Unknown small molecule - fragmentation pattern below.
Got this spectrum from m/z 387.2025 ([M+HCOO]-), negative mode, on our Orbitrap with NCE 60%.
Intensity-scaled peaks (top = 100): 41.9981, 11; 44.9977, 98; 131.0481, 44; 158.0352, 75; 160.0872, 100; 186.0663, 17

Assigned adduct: [M+HCOO]-. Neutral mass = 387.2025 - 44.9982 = 342.2043 Da.
Of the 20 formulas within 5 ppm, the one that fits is C19H26N4O2 (-3.7 ppm, RDBE 9).
Formulas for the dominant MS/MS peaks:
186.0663 C10H8N3O-, loss of C10H19NO3
160.0872 C9H10N3-, loss of C11H17NO4
158.0352 C8H4N3O-, loss of C12H23NO3
131.0481 C7H5N3-, loss of C13H22NO4
41.9981 CNO-, loss of C19H27N3O3; cyanate
Q: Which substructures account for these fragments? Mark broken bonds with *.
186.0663 *C(=O)Nc1ccc2cnn(CC)c2c1
160.0872 *Nc1ccc2cnn(CC)c2c1
158.0352 *C(=O)Nc1ccc2cnn(*)c2c1
131.0481 *Nc1ccc2cnn(*)c2c1
The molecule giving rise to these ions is CCn1ncc2ccc(NC(=O)N3CCCC3C3CCOCC3)cc21 (C19H26N4O2).
